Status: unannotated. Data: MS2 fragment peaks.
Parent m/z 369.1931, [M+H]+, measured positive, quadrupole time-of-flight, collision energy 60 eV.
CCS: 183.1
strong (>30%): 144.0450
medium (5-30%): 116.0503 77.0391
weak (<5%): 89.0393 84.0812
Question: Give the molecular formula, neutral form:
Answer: C20H24N4O3
Question: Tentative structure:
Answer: Cc1onc(-c2ccccc2)c1C(=O)N1CCCC(N2CCNCC2=O)C1
Question: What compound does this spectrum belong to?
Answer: 1-[1-(5-methyl-3-phenyl-1,2-oxazole-4-carbonyl)piperidin-3-yl]piperazin-2-one
